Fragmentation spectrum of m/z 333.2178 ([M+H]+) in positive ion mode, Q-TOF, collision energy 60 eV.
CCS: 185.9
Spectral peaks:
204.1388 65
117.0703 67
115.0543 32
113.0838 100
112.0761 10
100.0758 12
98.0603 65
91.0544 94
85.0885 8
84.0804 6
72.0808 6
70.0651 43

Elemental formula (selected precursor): C19H29N2O3+. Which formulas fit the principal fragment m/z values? 204.1388 C13H18NO+, 117.0703 C9H9+, 113.0838 C6H11NO+, 98.0603 C5H8NO+, 91.0544 C7H7+. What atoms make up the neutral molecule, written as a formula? C19H28N2O3. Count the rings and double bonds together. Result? 7. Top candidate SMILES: O1CCCC1CNC(=O)C(C)N1CCOC(Cc2ccccc2)C1.
